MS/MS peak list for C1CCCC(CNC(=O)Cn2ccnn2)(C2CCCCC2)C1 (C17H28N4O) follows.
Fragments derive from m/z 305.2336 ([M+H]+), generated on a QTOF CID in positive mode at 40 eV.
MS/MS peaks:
```
97.102 | 100 (C7H13+)
83.086 | 77 (C6H11+)
95.086 | 76 (C7H11+)
109.102 | 55 (C8H13+)
81.070 | 39 (C6H9+)
305.234 | 31 (C17H29N4O+)
72.045 | 31 (C3H6NO+)
123.117 | 27 (C9H15+)
67.055 | 10 (C5H7+)
127.062 | 8 (C4H7N4O+)
93.070 | 7 (C7H9+)
165.164 | 7 (C12H21+)
79.055 | 6 (C6H7+)
69.071 | 5 (C5H9+)
121.102 | 5 (C9H13+)
135.118 | 5 (C10H15+)
```
Collision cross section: 187.3
